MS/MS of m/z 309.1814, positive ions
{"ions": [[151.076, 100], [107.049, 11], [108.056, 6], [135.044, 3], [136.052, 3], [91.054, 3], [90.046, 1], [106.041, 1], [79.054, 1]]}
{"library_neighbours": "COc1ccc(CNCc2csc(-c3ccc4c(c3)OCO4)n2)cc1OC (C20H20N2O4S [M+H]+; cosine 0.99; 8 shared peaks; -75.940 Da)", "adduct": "[M+H]+", "candidate_formulas": "C16H24N2O4 (+1.7 ppm), C17H20N6 (-2.7 ppm), C15H29ClO4 (-4.3 ppm); 22 CHNOPSFCl formulas within 10 ppm", "formula": "C16H24N2O4", "fragments": "151.076 C9H11O2+; 136.052 C8H8O2+; 135.044 C8H7O2+; 108.056 C7H8O+; 107.049 C7H7O+", "rdbe": "6", "smiles": "COc1ccc(CN2CCN(CCC(=O)O)CC2)cc1OC", "instrument": "Bruker timsTOF Pro 2", "collision_energy": "40 eV", "ccs": "180.0"}
